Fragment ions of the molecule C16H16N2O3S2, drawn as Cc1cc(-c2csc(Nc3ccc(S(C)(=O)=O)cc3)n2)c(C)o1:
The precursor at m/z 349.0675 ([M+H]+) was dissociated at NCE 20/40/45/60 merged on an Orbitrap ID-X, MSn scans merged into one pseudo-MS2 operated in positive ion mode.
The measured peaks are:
349.0673	100
306.0491	22
94.0648	14
150.0369	13
307.0568	10
111.0260	7
51.0229	6
124.0213	5
